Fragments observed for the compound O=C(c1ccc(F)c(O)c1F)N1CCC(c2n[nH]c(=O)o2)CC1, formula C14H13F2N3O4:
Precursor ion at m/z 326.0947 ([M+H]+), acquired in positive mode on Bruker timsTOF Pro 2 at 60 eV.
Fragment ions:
157.012/80.2
129.015/57.9
101.020/100.0
75.005/6.1
CCS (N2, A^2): 172.1
